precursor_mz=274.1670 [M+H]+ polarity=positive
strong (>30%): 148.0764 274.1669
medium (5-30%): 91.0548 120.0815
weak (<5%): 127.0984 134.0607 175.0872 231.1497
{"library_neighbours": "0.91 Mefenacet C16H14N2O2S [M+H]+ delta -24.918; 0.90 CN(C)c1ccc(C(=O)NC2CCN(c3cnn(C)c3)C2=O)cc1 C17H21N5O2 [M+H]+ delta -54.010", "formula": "C14H19N5O", "rdbe": "8", "smiles": "CN(C(=O)Cn1nnnc1C(C)(C)C)c1ccccc1", "instrument": "Bruker timsTOF Pro 2", "collision_energy": "20 eV", "ccs": "169.4"}
